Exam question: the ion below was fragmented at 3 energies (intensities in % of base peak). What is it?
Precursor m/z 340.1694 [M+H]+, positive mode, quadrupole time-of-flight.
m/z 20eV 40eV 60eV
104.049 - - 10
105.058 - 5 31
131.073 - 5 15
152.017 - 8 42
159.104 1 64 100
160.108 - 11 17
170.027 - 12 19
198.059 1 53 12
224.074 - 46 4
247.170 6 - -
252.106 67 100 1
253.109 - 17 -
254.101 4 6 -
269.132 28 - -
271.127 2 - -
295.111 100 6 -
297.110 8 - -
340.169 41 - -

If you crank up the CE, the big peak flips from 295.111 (C14H19N2O3S+) to 159.104 (C11H13N+).
What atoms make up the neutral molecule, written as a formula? C16H25N3O3S
Proposed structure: CCNC(=O)NC1CCN(c2ccc(S(=O)(=O)CC)cc2)CC1
Name: 1-{1-[4-(ethanesulfonyl)phenyl]piperidin-4-yl}-3-ethylurea
